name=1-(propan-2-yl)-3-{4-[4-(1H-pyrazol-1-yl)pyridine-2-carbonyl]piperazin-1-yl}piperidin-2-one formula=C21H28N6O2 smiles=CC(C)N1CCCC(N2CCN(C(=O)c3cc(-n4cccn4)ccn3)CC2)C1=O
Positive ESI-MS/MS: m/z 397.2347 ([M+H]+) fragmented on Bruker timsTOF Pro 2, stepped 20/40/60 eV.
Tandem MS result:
70.0653 ... 9% [C4H8N+]
112.1124 ... 38% [C7H14N+]
114.1280 ... 2% [C7H16N+]
138.1152 ... 5% [C8H14N2+]
144.0559 ... 43% [C8H6N3+]
153.1392 ... 2% [C9H17N2+]
171.0670 ... 17% [C9H7N4+]
183.1495 ... 8% [C10H19N2O+]
211.0979 ... 5% [C12H11N4+]
215.0932 ... 44% [C11H11N4O+]
241.1084 ... 11% [C13H13N4O+]
310.1666 ... 6% [C17H20N5O+]
354.1918 ... 5% [C19H24N5O2+]
379.2241 ... 6% [C21H27N6O+]
397.2358 ... 100% [C21H29N6O2+]
Ion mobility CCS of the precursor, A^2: 201.4
